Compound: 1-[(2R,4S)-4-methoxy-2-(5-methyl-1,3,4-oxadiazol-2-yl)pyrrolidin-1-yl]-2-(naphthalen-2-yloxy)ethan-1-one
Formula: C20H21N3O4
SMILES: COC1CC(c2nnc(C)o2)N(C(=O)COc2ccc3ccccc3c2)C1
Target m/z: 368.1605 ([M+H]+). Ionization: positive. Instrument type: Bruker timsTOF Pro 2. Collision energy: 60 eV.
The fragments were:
big peaks (> 30 %): 127.055 [C10H7+]	129.071 [C10H9+]
mid-size peaks (5–30 %): 157.065 [C11H9O+]
small peaks (≤ 5 %): 181.065	167.086	115.055 [C9H7+]	155.061	100.077 [C5H10NO+]	80.051 [C5H6N+]
